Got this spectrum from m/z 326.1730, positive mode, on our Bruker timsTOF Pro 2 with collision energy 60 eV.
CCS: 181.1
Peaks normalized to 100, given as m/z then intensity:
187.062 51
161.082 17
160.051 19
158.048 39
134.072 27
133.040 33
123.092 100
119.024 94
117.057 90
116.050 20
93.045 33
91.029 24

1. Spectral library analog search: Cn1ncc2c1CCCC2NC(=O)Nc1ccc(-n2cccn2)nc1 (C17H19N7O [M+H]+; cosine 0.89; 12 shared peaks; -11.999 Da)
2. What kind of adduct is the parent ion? [M+H]+
3. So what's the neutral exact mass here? 325.1651
4. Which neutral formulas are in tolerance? C13H28NO6P (+0.9 ppm), C16H19N7O (+1.9 ppm), C8H20F5N7O (+2.4 ppm), C15H24ClN5O (-3.7 ppm), C18H25F2NS (-5.7 ppm); 33 CHNOPSFCl formulas within 10 ppm
5. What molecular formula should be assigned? C16H19N7O
6. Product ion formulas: 187.062 C9H7N4O+, 133.040 C7H5N2O+, 123.092 C7H11N2+, 119.024 C6H3N2O+, 93.045 C5H5N2+
7. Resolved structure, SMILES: Cc1c(C(C)NC(=O)Nc2ccc(-n3cccn3)nc2)cnn1C
